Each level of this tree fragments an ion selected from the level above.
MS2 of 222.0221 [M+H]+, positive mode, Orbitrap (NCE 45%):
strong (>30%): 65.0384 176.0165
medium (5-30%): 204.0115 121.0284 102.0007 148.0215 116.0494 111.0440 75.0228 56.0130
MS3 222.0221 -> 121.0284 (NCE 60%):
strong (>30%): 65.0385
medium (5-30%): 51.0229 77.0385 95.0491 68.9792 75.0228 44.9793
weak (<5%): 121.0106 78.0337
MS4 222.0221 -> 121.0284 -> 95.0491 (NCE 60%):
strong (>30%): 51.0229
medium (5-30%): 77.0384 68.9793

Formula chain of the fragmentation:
C10H8NO3S+ -(C3H3NOS)-> C7H5O2+
Give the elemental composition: C10H7NO3S. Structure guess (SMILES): O=C(O)c1cccc(Oc2nccs2)c1.
